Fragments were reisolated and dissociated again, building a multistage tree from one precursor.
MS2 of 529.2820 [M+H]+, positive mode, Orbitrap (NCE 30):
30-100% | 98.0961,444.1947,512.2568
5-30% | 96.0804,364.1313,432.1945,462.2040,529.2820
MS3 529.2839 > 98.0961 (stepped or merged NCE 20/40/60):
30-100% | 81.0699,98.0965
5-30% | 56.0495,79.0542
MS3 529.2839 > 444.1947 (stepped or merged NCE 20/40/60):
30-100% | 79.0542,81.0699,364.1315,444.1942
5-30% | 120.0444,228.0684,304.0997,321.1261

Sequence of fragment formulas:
C29H34FN8O+ -(C23H22FN7O)-> C6H12N+
C29H34FN8O+ -(C5H11N)-> C24H23FN7O+
1. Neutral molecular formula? C29H33FN8O
2. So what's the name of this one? Purfalcamine
3. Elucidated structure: NC1CCC(Nc2nc(Nc3ccc(C(=O)N4CCCCC4)cc3)c3ncn(-c4cccc(F)c4)c3n2)CC1
